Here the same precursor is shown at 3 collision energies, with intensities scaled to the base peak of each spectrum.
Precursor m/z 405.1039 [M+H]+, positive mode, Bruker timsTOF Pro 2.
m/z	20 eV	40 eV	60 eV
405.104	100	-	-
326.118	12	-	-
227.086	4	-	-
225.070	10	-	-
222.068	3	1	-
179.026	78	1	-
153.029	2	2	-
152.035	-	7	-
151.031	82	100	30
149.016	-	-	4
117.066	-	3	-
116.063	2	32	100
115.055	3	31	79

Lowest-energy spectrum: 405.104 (C20H22ClN2O3S+) on top. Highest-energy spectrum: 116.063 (C9H8+) on top.
1. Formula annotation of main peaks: 179.026 C10H8ClO+; 151.031 C9H8Cl+; 116.063 C9H8+; 115.055 C9H7+
2. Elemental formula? C20H21ClN2O3S
3. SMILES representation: C1CN(S(C)(=O)=O)c2ccccc2CN1C(=O)C1(c2cccc(Cl)c2)CC1
